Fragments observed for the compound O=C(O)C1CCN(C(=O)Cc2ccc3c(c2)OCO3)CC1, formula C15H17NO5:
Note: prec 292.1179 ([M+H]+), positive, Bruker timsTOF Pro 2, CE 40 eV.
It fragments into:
77.039|2[C6H5+] 79.055|2[C6H7+] 84.081|14[C5H10N+] 105.033|2[C7H5O+] 112.076|21[C6H10NO+] 130.087|15[C6H12NO2+] 135.045|100[C8H7O2+]
